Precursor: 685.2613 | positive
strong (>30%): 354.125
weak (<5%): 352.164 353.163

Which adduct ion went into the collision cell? [2M+Na]+
Which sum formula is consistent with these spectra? C17H21N3O2S
MS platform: Bruker timsTOF Pro 2
Energy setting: 20 eV
Collision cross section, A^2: 258.2
